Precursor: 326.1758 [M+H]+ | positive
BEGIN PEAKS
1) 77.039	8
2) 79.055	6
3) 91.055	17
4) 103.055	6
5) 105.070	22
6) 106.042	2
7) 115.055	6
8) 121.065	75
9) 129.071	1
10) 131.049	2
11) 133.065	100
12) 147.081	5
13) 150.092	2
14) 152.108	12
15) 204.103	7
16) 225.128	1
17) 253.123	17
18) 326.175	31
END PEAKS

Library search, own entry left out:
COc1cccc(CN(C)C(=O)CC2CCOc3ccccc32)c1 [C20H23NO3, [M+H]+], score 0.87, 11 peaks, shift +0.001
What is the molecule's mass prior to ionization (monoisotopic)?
325.1678
Formulas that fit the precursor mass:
C20H23NO3 (+2.2 ppm), C14H24N5O2P (+5.4 ppm), C13H28FN3OS2 (+8.4 ppm); 29 CHNOPSFCl formulas within 10 ppm
Provide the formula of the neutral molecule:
C20H23NO3
Structural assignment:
COc1cccc(CN(C)C(=O)CC2OCCc3ccccc32)c1
What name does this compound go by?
2-(3,4-dihydro-1H-2-benzopyran-1-yl)-N-[(3-methoxyphenyl)methyl]-N-methylacetamide
MS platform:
Bruker timsTOF Pro 2
Collision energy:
20/40/60 eV combined
Collision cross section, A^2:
174.8
